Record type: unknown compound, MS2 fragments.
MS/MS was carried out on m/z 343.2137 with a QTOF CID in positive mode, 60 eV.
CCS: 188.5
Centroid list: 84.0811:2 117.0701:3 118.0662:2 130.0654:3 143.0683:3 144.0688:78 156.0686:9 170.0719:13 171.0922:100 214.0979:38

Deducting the [M+H]+ adduct from the precursor gives 343.2137 - 1.0073 = 342.2064 Da.
10 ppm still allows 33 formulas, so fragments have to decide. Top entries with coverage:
C10H28FN8O2P +2.2 ppm, 93%
C19H26N4O2 +2.5 ppm, 98%
C9H24F2N10O2 +3.6 ppm, 57%
C12H23FN10O +7.0 ppm, 40%
C24H26N2 -9.3 ppm, 78%
best_formula=C19H26N4O2 ppm_error=+2.5 rdbe=9
Main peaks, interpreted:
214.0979 C12H12N3O+, loss of C7H15NO
171.0922 C11H11N2+, loss of C8H16N2O2
170.0719 C10H8N3+, loss of C9H19NO2
156.0686 C10H8N2+, loss of C9H19N2O2
144.0688 C9H8N2+, loss of C10H19N2O2
Which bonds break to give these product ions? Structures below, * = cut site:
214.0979 *C(=O)NC(C)c1cccc(-n2ccnc2)c1
171.0922 *C(C)c1cccc(-n2ccnc2)c1
170.0719 *NC(*)c1cccc(-n2ccnc2)c1
156.0686 *C(*)c1cccc(-n2ccnc2)c1
ID: CCN(CC1CCCO1)C(=O)NC(C)c1cccc(-n2ccnc2)c1  FORMULA: C19H26N4O2
